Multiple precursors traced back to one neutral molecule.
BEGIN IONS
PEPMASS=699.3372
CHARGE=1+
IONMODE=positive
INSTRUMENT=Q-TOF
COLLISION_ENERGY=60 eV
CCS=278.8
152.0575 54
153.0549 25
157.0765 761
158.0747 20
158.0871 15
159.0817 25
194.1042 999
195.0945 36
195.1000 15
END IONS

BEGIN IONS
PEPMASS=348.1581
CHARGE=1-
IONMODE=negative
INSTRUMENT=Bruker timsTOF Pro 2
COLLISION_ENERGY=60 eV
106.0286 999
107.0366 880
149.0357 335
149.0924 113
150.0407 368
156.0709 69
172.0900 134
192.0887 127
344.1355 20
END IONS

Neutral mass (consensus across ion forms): 349.1650 from 699.3372 as [2M+H]+; 349.1654 from 348.1581 as [M-H]-
1. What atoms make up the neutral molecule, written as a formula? C18H19N7O
2. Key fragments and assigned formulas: from the [M-H]- precursor, 172.0900 C10H10N3-; 156.0709 C10H8N2-; 149.0357 C5H3N5O-; 107.0366 C4H3N4-
3. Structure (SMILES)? CC(C)n1cc(C#N)c(NC(=O)NCc2ncc(-c3ccccc3)[nH]2)n1
